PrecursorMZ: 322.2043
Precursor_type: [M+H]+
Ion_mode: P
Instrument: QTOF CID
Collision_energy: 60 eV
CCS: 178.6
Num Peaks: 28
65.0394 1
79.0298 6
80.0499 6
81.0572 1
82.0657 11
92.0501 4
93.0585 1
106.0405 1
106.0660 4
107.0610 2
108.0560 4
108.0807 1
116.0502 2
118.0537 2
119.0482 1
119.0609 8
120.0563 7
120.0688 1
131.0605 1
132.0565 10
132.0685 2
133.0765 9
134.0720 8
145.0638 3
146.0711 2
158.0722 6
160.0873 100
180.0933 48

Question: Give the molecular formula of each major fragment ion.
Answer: 180.0933 C9H11FN3+, 160.0873 C9H10N3+, 133.0765 C8H9N2+, 119.0609 C7H7N2+, 82.0657 C5H8N+
Question: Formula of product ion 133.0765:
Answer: C8H9N2+
Question: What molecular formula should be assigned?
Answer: C16H24FN5O
Question: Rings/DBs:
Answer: 7
Question: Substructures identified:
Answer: amide, tertiary amine, aniline nitrogen, pyrrolidine, pyrimidine
Question: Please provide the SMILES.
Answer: C1(CNC(=O)CN(C)CC2CC(F)CN2c2ccncn2)CC1
Question: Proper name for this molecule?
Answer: N-(cyclopropylmethyl)-2-({[(2S,4S)-4-fluoro-1-(pyrimidin-4-yl)pyrrolidin-2-yl]methyl}(methyl)amino)acetamide
